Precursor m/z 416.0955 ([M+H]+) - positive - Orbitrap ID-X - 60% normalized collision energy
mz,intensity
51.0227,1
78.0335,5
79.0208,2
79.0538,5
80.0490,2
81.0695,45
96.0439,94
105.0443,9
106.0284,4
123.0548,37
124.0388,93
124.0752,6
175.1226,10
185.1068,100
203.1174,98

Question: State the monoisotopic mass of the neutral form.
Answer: 415.0895
Question: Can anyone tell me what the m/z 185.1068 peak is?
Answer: C12H13N2+
Question: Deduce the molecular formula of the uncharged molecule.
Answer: C20H22BrN3O2
Question: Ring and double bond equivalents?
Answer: 11
Question: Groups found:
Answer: amide, benzene ring, pyridine, aryl bromide
Question: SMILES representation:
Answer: Cc1ccc(NC(=O)C2(NC(=O)c3ccccn3)CCCCC2)cc1Br
Question: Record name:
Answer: N-{1-[(3-bromo-4-methylanilino)carbonyl]cyclohexyl}-2-pyridinecarboxamide
